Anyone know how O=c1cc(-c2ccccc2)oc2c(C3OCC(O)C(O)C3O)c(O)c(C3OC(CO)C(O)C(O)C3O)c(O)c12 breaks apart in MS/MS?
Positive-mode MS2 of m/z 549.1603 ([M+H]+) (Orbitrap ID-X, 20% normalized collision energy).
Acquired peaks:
big peaks	381.097	429.117	441.117	453.118	465.117	483.128	513.138	531.148
